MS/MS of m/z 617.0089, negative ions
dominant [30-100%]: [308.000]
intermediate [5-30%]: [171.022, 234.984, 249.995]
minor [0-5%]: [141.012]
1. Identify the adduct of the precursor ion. [2M-H]-
2. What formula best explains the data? C10H12ClNO6S
3. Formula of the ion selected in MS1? C20H23Cl2N2O12S2-
4. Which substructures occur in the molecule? carboxylic acid, methoxy, sulfonamide, benzene ring, aryl chloride
5. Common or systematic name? 2-(5-chloro-2,4-dimethoxybenzenesulfonamido)acetic acid
6. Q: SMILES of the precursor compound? O=S(=O)(NCC(=O)O)c1cc(Cl)c(OC)cc1OC
7. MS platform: Bruker timsTOF Pro 2
8. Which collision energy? stepped 20/40/60 eV
9. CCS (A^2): 217.5
